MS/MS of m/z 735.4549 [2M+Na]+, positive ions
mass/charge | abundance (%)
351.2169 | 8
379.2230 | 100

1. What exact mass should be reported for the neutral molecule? 356.2325
2. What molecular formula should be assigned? C19H28N6O
3. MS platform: Bruker timsTOF Pro 2
4. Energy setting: 40 eV
5. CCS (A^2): 289.3
